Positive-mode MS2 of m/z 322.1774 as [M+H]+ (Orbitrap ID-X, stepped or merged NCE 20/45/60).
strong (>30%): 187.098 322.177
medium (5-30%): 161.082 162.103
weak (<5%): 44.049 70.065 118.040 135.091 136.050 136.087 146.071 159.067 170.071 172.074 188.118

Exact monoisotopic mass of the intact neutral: 321.1702. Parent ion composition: C17H20N7+. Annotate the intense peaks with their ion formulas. 188.118 C11H14N3+; 187.098 C10H11N4+; 162.103 C9H12N3+; 161.082 C8H9N4+; 118.040 C6H4N3+. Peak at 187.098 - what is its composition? C10H11N4+. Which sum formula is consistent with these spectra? C17H19N7. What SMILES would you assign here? c1nc2c(c(N3CCN(c4ncnc5[nH]ccc45)CC3)n1)CCC2.
